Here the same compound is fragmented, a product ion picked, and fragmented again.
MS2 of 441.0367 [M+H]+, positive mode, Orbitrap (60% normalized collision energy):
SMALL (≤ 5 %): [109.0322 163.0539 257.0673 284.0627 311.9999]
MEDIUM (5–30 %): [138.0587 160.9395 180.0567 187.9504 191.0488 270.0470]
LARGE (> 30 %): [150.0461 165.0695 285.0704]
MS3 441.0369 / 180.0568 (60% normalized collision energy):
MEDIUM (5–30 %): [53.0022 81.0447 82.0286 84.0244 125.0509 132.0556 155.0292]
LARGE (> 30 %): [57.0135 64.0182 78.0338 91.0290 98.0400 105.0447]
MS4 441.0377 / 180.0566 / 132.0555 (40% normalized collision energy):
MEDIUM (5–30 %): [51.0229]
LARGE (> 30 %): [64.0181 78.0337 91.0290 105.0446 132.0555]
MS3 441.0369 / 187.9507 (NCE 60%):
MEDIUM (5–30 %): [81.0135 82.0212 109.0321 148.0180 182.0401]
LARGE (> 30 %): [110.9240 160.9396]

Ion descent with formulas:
C17H16BrF2N4O3+, minus C9H9BrFNO2 gives C8H7FN3O+, minus CHFO gives C7H6N3+
C17H16BrF2N4O3+, minus C11H12FN3O3 gives C6H4BrFN+
Neutral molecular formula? C17H15BrF2N4O3. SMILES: Cn1cnc2c(F)c(Nc3ccc(Br)cc3F)c(C(=O)NOCCO)cc21. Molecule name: Binimetinib.
